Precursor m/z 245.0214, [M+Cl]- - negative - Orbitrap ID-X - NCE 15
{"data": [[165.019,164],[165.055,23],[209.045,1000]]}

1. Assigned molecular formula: C10H10O5
2. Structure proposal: CC1OC(=O)c2c(O)ccc(O)c2C1O
